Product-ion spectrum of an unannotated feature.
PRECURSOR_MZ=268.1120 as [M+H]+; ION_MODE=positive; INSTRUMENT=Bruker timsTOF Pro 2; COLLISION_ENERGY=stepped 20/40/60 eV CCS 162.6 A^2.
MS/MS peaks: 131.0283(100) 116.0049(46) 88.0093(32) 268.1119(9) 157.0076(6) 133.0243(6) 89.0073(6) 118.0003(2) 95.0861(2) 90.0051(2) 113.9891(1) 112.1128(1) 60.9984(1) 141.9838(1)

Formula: C12H17N3O2S
Substructures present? methoxy, urea, thiazole
Identify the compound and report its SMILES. COc1cnc(NC(=O)NCC2CC=CCC2)s1
